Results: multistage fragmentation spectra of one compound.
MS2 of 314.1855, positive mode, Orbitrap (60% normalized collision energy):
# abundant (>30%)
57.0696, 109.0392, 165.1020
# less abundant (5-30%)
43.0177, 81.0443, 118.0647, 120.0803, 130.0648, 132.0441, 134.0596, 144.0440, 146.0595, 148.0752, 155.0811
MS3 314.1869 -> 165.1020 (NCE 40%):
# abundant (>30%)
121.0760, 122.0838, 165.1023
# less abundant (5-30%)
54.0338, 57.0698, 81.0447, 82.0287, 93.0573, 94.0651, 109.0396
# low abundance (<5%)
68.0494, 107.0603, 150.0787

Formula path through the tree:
C18H24N3O2+ -(C9H11NO)-> C9H13N2O+
Adduct: [M+H]+
Formula: C18H23N3O2
Smiles: c1cccc2c1N(C(=O)c1cc(C(C)(C)C)nn1C)CC2CO
